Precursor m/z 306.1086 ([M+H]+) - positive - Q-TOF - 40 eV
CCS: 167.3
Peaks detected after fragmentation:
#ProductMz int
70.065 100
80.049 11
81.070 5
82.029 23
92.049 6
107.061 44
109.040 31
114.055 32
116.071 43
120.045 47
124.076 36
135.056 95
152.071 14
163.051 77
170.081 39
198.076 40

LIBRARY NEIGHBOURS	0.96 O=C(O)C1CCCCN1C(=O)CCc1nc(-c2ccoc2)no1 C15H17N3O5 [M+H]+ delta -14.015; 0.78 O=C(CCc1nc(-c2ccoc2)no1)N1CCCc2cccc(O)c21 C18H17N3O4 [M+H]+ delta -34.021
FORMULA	C14H15N3O5
DIAGNOSTIC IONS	70.065 = pyrrolinium (proline/pyrrolidine immonium)
NAME	1-{3-[3-(furan-3-yl)-1,2,4-oxadiazol-5-yl]propanoyl}pyrrolidine-2-carboxylic acid
SMILES	o1ccc(-c2noc(CCC(=O)N3CCCC3C(=O)O)n2)c1
